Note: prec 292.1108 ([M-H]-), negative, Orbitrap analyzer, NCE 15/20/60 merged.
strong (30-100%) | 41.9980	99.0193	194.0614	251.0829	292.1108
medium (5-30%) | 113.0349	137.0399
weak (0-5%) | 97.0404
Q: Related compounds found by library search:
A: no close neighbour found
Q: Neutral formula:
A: C14H16FN3O3
Q: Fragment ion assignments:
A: 113.0349 C4H5N2O2-, 97.0404 C4H5N2O-, 41.9980 CNO-
Q: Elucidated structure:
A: Cc1nocc1NC(=O)NCC(C)(O)c1ccc(F)cc1
